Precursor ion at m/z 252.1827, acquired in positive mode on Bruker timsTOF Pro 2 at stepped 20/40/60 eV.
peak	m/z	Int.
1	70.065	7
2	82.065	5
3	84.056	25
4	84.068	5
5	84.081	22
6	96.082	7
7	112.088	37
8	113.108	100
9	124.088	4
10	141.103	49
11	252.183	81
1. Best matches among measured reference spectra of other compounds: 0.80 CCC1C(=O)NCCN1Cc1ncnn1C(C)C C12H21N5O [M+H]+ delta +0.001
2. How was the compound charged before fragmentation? [M+H]+
3. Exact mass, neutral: 251.1746
4. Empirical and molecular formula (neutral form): C12H21N5O
5. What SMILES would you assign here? C(C)C1C(=O)NCCN1Cc1c(C)nnn1CC
